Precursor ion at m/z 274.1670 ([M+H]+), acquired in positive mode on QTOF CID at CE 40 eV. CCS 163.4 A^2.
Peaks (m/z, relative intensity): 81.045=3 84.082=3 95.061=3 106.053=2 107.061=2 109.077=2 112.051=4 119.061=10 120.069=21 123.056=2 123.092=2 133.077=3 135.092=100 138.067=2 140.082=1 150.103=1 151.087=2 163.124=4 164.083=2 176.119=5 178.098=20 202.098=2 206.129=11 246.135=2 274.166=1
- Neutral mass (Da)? 273.1590
- PRECURSOR_FORMULA: C14H20N5O+
- Major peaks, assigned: 206.129 C11H16N3O+; 178.098 C9H12N3O+; 176.119 C10H14N3+; 135.092 C8H11N2+; 133.077 C8H9N2+; 120.069 C7H8N2+; 119.061 C7H7N2+; 81.045 C4H5N2+
- What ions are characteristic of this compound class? 84.082 = tetrahydropyridinium (piperidine type)
- Deduce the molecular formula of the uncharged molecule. C14H19N5O
- Functional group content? aniline nitrogen; piperidine; imidazole; pyrimidine
- Putative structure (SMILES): CCOc1cc(N2CCCC(c3ncc[nH]3)C2)ncn1
